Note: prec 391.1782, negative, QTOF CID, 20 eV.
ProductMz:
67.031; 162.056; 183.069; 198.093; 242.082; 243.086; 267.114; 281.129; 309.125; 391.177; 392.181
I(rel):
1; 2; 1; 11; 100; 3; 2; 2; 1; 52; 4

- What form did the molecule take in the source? [M-H]-
- Write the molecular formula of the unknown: C22H24N4O3
- Connectivity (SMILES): COc1cccc(Nc2ccccc2C(=O)N2CCOC(Cn3cccn3)C2)c1
